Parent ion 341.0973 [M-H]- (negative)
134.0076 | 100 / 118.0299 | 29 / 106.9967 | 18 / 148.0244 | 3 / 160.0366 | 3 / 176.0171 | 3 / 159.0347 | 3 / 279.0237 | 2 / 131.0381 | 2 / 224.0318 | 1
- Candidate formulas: C18H18N2O3S (+2.2 ppm), C17H20ClFO4 (+3.4 ppm), C13H16F2N6OS (-8.4 ppm); 88 CHNOPSFCl formulas within 10 ppm
- Formula: C18H18N2O3S
- Can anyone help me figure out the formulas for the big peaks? 176.0171 C9H6NOS-, 134.0076 C7H4NS-
- RDB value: 11
- List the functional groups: amide; methoxy; benzene ring; thiazole
- Which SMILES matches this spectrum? COCC(NC(=O)c1ccc2ncsc2c1)c1cccc(OC)c1
- MS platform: Bruker timsTOF Pro 2
- Energy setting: 60 eV
- Collision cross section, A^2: 186.6
